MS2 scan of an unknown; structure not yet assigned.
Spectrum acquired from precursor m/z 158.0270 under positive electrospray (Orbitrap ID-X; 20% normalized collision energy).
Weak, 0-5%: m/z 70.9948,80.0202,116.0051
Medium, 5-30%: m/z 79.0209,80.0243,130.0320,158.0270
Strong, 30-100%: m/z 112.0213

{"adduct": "[M+H]+", "neutral_losses": "CO (carbon monoxide) to 130.0320, CH2O2 (formic acid (or H2O + CO)) to 112.0213", "formula": "C6H7NO2S", "groups": "carboxylic acid, thiazole", "smiles": "Cc1nc(CC(=O)O)cs1"}
